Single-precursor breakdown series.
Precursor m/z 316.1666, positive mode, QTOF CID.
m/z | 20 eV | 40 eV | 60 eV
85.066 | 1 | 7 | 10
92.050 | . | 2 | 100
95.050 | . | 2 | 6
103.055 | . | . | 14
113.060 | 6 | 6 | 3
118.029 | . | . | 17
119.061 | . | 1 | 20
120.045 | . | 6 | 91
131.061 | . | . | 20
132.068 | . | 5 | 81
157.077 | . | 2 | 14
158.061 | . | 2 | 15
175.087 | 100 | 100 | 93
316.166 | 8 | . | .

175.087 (C10H11N2O+) is most intense at low collision energy but is overtaken by 92.050 (C6H6N+) at high collision energy.
adduct	[M+H]+
fragments	175.087 C10H11N2O+, 158.061 C10H8NO+, 157.077 C10H9N2+, 132.068 C8H8N2+, 131.061 C8H7N2+, 120.045 C7H6NO+, 118.029 C7H4NO+, 92.050 C6H6N+
formula	C17H21N3O3
smiles	Cc1cnc(-c2cccc(NC(=O)C3(CN)CCCOC3)c2)o1
name	3-(aminomethyl)-N-[3-(5-methyl-1,3-oxazol-2-yl)phenyl]oxane-3-carboxamide
